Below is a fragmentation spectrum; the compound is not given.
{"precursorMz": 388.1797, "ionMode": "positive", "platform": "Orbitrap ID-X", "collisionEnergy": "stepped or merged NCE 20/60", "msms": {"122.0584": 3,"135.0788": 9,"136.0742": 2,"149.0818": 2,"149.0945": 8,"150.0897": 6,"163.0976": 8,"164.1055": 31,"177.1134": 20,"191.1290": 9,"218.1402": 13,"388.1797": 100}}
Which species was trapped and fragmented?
[M+H]+
MolecularFormula:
C19H25N5O2S
Identify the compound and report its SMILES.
Cc1ccc(S(=O)(=O)N2CCN(C3=CC4=NC(C)CN4C=N3)CC2)cc1C
Chemical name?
1-(3,4-DIMETHYLBENZENESULFONYL)-4-{2-METHYL-2H,3H-IMIDAZO[1,2-C]PYRIMIDIN-7-YL}PIPERAZINE
